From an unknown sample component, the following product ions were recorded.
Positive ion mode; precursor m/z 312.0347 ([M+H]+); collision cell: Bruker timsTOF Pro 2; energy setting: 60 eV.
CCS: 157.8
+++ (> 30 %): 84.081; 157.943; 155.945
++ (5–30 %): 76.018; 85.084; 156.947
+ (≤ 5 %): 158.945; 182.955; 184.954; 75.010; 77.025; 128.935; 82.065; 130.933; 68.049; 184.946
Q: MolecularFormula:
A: C12H14BrN3O2
Q: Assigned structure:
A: O=C(NC1CCCCNC1=O)c1ncccc1Br
Q: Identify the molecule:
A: 3-bromo-N-(2-oxoazepan-3-yl)pyridine-2-carboxamide
